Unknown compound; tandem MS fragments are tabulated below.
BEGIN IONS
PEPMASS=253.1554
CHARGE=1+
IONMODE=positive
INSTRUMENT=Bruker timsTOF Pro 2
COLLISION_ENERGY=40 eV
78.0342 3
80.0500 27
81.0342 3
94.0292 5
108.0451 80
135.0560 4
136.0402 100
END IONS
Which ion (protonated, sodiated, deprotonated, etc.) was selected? [M+H]+. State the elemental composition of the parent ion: C13H21N2O3+. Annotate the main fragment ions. 136.0402 C7H6NO2+, 108.0451 C6H6NO+, 80.0500 C5H6N+. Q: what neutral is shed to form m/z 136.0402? C6H15NO. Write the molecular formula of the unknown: C13H20N2O3. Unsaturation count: 5. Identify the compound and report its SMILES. CC(C)(C)C(CO)NC(=O)c1ncoc1C1CC1.
